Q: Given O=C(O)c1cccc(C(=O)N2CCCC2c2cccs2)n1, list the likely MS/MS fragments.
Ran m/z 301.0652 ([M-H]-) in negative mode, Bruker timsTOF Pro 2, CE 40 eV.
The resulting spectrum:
78.034 Th, 30
82.995 Th, 37
123.027 Th, 33
134.007 Th, 24
160.022 Th, 100
173.071 Th, 24
187.009 Th, 34
188.017 Th, 70
